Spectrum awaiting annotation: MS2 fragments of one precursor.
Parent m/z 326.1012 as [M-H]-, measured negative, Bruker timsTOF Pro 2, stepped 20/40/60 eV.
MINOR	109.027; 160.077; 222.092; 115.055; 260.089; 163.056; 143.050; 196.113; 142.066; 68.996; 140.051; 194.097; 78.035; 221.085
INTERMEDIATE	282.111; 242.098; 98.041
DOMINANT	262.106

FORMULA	C16H16F3NO3
GROUPS	carboxylic acid; amide; benzene ring; pyrrolidine; trifluoromethyl
SMILES	c1cc(C(=O)N2CCC(C(=O)O)(C(F)(F)F)C2)cc2c1CCC2
NAME	1-(2,3-dihydro-1H-indene-5-carbonyl)-3-(trifluoromethyl)pyrrolidine-3-carboxylic acid
